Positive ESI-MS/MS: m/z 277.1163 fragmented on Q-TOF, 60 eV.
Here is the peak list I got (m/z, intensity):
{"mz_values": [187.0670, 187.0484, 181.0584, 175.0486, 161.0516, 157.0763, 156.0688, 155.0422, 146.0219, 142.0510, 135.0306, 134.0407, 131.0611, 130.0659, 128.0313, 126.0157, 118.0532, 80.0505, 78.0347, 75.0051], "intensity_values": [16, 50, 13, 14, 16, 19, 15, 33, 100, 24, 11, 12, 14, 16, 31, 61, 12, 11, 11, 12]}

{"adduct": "[M+H]+", "formula": "C12H15F3N2O2", "precursor_ion": "C12H16F3N2O2+", "fragments": "187.0484 C8H6F3N2+; 175.0486 C7H6F3N2+; 157.0763 C10H9N2+; 146.0219 C6H3F3N+; 142.0510 C9H6N2+", "smiles": "COC1CC(CO)N(c2cccc(C(F)(F)F)n2)C1", "name": "[(2S,4S)-4-methoxy-1-[6-(trifluoromethyl)pyridin-2-yl]pyrrolidin-2-yl]methanol"}
